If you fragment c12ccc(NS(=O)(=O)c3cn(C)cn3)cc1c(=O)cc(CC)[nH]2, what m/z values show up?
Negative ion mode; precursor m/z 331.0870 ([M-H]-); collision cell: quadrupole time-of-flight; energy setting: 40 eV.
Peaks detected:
63.9622 3 O2S-
81.0463 57 C4H5N2-
145.0083 100 C4H5N2O2S-
171.0555 9
171.0614 3
186.0807 67 C11H10N2O-
Collision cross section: 170.2
